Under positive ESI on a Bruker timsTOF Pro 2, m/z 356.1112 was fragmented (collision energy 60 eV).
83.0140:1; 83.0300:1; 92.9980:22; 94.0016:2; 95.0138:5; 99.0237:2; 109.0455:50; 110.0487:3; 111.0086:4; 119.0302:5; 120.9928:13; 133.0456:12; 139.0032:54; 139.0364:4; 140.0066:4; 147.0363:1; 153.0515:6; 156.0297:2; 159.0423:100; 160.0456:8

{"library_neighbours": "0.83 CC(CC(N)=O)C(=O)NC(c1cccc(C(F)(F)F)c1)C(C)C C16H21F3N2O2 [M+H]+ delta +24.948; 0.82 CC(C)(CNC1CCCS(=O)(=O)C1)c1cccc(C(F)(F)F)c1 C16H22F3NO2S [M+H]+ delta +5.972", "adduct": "[M+H]+", "neutral_mass": "355.1031", "formula": "C17H16F3NO4", "fragments": "153.0515 C9H7F2+; 139.0032 C6H3O4+", "smiles": "O=C(O)c1coc(C(=O)NCC(C)(C)c2ccc(C(F)(F)F)cc2)c1"}
